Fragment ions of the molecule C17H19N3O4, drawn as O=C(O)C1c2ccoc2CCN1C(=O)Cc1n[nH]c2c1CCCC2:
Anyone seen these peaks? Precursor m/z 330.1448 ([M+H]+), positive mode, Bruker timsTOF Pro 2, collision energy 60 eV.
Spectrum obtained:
big peaks:
107.061, 135.092
mid-size peaks:
81.070, 94.066, 108.081, 122.060, 163.087
small peaks:
67.054, 77.038, 79.054, 80.049, 91.055, 93.058, 95.050, 121.040
Ion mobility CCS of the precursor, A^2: 180.1
